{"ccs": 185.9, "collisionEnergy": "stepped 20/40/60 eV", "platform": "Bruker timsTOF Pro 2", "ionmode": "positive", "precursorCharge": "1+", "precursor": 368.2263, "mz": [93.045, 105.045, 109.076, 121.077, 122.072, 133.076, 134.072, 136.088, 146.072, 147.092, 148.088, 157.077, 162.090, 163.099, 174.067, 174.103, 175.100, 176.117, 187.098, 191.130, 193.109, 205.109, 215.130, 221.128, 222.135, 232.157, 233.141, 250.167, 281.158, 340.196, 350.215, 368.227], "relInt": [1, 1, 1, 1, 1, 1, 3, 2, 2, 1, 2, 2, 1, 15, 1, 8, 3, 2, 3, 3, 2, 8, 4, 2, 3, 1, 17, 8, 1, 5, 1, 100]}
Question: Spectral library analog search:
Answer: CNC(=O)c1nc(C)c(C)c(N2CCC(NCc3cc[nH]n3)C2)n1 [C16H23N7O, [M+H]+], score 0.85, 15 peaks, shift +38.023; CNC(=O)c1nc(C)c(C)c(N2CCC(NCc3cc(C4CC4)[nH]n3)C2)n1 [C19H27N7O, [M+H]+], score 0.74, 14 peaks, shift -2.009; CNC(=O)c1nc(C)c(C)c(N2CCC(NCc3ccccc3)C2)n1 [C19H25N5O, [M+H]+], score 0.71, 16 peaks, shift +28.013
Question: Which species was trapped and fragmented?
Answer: [M+H]+
Question: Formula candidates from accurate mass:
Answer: C13H33N7OS2 (+0.6 ppm), C18H27F2N5O (+1.8 ppm), C18H35F2NS2 (+3.1 ppm), C15H34ClN5OS (+4.8 ppm); 30 CHNOPSFCl formulas within 10 ppm
Question: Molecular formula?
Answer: C18H27F2N5O
Question: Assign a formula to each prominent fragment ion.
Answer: 340.196 C16H24F2N5O+, 250.167 C12H20N5O+, 233.141 C12H17N4O+, 222.135 C10H16N5O+, 205.109 C10H13N4O+
Question: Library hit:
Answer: 4-[(3R)-3-{[1-(3,3-difluorocyclobutyl)ethyl]amino}pyrrolidin-1-yl]-N,5,6-trimethylpyrimidine-2-carboxamide
Question: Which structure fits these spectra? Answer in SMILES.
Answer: CNC(=O)c1nc(C)c(C)c(N2CCC(NC(C)C3CC(F)(F)C3)C2)n1
